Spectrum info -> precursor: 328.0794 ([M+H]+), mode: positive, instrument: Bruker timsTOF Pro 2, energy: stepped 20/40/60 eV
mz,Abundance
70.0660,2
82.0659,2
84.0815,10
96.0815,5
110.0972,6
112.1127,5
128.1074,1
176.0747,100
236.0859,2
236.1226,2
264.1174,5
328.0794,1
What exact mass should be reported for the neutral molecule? 327.0711. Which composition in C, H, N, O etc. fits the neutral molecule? C13H17N3O3S2. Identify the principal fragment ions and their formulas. 264.1174 C13H18N3OS+, 176.0747 C7H14NO2S+, 112.1127 C7H14N+, 110.0972 C7H12N+, 96.0815 C6H10N+, 84.0815 C5H10N+. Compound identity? 2-{2-methyl-1-[3-(thiophen-2-yl)-1,2,4-oxadiazol-5-yl]propyl}-1lambda6,2-thiazolidine-1,1-dione. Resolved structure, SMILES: CC(C)C(c1nc(-c2cccs2)no1)N1CCCS1(=O)=O.
